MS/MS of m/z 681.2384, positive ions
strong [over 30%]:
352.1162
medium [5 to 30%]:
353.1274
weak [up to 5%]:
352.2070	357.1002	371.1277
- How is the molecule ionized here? [2M+Na]+
- Deduce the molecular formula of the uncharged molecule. C18H19NO5
- Precursor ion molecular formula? C36H38N2NaO10+
- Note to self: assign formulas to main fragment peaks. 352.1162 C18H19NNaO5+
- MS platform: Bruker timsTOF Pro 2
- Which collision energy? stepped 20/40/60 eV
- CCS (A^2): 270.2
